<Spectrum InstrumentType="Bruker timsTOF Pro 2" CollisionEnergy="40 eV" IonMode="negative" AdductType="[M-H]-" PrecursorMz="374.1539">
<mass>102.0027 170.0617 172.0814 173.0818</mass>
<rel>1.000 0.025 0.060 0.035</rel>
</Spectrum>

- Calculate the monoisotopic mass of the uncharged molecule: 375.1617
- Possible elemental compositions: C19H25N3O3S (-1.3 ppm), C11H24ClF2N7O3 (+3.9 ppm), C17H22ClN7O (+10.0 ppm); 85 CHNOPSFCl formulas within 10 ppm
- Anyone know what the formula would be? C19H25N3O3S
- Annotated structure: CCOc1ccccc1-c1noc(CSCC(=O)NC2CCCCC2)n1
